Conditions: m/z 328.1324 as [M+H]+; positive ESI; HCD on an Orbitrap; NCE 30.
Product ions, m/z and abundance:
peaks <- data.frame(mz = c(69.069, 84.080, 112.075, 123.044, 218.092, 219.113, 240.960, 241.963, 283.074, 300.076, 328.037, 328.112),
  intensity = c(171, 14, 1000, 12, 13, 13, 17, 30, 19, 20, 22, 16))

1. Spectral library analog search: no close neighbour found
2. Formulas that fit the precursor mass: C14H21N3O4S (-0.5 ppm), C9H19ClF5N5 (+0.6 ppm), C17H17F4NO (+1.5 ppm), C14H27ClFNS2 (-1.9 ppm), C22H17NO2 (-2.5 ppm); 24 CHNOPSFCl formulas within 5 ppm
3. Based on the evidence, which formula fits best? C14H21N3O4S
4. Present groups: aniline nitrogen; sulfonamide; carbamate; benzene ring; piperidine
5. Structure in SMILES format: c1(OC(=O)N2CCCCC2)cccc(NS(=O)(=O)N(C)C)c1
